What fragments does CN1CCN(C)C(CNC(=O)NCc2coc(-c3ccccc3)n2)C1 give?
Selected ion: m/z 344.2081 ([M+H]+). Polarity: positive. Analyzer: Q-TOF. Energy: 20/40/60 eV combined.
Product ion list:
[
• mz[344.2091]=21 (C18H26N5O2+)
• mz[170.1294]=100 (C8H16N3O+)
• mz[144.1499]=15 (C7H18N3+)
• mz[127.1233]=10 (C7H15N2+)
• mz[125.1075]=6 (C7H13N2+)
• mz[113.0712]=4 (C5H9N2O+)
• mz[112.0998]=9 (C6H12N2+)
• mz[103.0543]=7
• mz[97.0761]=3 (C5H9N2+)
• mz[84.0810]=8 (C5H10N+)
• mz[82.0654]=4 (C5H8N+)
• mz[70.0654]=4 (C4H8N+)
]
